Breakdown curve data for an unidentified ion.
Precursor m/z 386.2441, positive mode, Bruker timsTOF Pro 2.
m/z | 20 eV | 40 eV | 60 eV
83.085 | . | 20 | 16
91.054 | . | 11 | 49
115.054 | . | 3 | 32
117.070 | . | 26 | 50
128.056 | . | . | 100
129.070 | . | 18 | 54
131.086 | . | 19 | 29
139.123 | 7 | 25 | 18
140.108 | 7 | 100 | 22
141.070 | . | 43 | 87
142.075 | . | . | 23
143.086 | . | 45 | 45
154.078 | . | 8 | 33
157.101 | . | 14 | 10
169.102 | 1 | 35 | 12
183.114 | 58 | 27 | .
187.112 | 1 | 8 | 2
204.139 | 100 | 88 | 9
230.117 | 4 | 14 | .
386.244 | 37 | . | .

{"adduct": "[M+H]+", "fragments": "230.117 C14H16NO2+, 204.139 C13H18NO+, 183.114 C9H15N2O2+, 169.102 C13H13+, 157.101 C12H13+, 154.078 C12H10+, 143.086 C11H11+, 141.070 C11H9+", "formula": "C22H31N3O3", "smiles": "CNC(=O)C1CCC(NC(=O)N2CC(c3ccccc3)C3COCCC32)CC1"}
